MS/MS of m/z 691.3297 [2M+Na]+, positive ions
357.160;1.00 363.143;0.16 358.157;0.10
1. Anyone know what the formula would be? C18H23FN2O3
2. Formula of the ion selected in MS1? C36H46F2N4NaO6+
3. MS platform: Bruker timsTOF Pro 2
4. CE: 40 eV
5. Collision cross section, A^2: 252.3
